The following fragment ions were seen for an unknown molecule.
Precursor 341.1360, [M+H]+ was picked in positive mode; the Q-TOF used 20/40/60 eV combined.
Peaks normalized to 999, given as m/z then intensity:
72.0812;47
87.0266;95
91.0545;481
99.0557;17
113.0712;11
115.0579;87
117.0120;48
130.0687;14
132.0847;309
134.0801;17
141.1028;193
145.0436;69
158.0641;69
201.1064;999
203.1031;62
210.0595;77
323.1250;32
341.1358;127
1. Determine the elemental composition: C16H24N2O2S2
2. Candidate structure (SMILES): CC1(C)CN(C(=O)NCCS(=O)Cc2ccccc2)CCS1
